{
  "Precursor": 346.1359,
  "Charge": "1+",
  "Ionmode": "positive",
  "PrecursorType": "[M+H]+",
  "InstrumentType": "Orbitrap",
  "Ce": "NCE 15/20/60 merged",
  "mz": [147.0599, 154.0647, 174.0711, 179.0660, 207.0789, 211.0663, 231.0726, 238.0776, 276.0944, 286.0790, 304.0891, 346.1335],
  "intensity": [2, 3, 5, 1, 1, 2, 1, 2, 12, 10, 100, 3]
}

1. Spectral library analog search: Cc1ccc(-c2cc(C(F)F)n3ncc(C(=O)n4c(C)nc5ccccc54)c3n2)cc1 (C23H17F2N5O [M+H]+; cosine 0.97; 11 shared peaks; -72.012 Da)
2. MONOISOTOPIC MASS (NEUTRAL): 345.1289
3. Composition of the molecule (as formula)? C18H17F2N3O2
4. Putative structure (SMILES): Cc1ccc(-c2cc(C(F)F)n3ncc(C(=O)OC(C)C)c3n2)cc1
